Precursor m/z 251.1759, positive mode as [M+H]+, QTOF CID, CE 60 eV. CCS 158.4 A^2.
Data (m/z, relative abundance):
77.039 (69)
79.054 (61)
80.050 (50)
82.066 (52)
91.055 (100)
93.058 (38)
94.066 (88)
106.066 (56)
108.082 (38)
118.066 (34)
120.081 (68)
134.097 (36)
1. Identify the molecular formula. C14H22N2O2
2. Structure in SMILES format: CC#CCN1CCC(C2OCCC2C(N)=O)CC1
3. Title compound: (2R,3S)-2-[1-(but-2-yn-1-yl)piperidin-4-yl]oxolane-3-carboxamide
